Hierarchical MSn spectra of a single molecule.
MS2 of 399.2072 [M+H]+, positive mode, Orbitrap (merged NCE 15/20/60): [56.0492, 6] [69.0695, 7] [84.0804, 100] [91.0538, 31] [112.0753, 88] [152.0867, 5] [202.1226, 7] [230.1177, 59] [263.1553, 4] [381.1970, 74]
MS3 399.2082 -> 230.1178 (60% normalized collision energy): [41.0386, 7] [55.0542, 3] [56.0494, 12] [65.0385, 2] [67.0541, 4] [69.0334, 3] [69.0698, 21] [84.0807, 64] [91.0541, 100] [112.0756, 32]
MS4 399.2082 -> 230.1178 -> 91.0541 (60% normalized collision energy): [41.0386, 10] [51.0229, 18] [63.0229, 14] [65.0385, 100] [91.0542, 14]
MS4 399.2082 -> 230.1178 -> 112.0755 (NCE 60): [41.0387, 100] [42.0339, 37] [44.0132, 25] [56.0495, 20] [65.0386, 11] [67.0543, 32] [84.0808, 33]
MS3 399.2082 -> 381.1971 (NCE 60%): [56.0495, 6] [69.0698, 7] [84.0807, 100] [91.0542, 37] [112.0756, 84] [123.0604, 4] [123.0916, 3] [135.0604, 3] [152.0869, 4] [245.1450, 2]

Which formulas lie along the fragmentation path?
C23H28FN2O3+ -(C9H12FNO)-> C14H16NO2+ -(C7H9NO2)-> C7H7+
C23H28FN2O3+ -(C9H12FNO)-> C14H16NO2+ -(C8H6O)-> C6H10NO+
C23H28FN2O3+ -(H2O)-> C23H26FN2O2+
formula: C23H27FN2O3
smiles: CC(O)(CNC(=O)C1CCCN(C(=O)Cc2ccccc2)C1)c1ccc(F)cc1
